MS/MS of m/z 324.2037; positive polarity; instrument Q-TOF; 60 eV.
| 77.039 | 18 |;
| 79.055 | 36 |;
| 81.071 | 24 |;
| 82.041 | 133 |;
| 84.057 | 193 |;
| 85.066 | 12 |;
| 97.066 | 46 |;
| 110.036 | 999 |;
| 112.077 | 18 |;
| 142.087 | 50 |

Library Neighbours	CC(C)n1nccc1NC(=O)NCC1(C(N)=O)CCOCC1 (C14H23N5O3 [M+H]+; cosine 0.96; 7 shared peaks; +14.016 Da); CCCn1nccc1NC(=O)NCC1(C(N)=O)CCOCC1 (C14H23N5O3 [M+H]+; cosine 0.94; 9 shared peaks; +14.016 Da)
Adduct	[M+H]+
Neutral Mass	323.1957
Formula	C15H25N5O3
Fragments	142.087 C7H12NO2+; 110.036 C4H4N3O+; 97.066 C6H9O+; 84.057 C3H6N3+; 82.041 C3H4N3+
Rdbe	6
Smiles	CC(C)Cn1nccc1NC(=O)NCC1(C(N)=O)CCOCC1
